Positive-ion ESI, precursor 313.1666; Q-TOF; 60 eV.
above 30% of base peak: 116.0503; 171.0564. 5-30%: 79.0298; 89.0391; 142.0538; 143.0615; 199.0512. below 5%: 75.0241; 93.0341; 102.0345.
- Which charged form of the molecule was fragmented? [M+H]+
- Formula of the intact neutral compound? C17H20N4O2
- Assigned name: methyl({1-[3-(pyrazin-2-yloxy)benzoyl]pyrrolidin-2-yl}methyl)amine
- Structural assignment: CNCC1CCCN1C(=O)c1cccc(Oc2cnccn2)c1
